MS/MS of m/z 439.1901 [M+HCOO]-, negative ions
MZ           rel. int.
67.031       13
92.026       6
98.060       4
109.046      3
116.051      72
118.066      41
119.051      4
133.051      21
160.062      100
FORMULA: C21H23FN6O
FRAGMENTS: 160.062 C7H6N5-; 118.066 C8H8N-; 116.051 C8H6N-; 98.060 C5H8NO-
GROUPS: amide; benzene ring; piperidine; pyrazole; aryl fluoride
SMILES: O=C(NCCc1ccccc1F)C1CCN(c2cncc(-n3cccn3)n2)CC1
INSTRUMENT: Bruker timsTOF Pro 2
COLLISION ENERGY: 60 eV
CCS: 211.0
